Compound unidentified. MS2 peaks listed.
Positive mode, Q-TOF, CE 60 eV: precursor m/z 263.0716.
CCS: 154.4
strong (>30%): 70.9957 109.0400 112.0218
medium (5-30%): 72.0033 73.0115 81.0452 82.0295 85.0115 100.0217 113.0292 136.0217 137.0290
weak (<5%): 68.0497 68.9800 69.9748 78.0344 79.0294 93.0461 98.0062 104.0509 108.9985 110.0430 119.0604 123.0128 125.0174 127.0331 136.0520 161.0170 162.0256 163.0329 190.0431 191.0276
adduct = [M+H]+
formula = C10H10N6OS
name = 7-methyl-3-[(5-methyl-1,3-thiazol-2-yl)methyl]-3H,4H,7H-pyrazolo[3,4-d][1,2,3]triazin-4-one
smiles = Cc1cnc(Cn2nnc3c(cnn3C)c2=O)s1
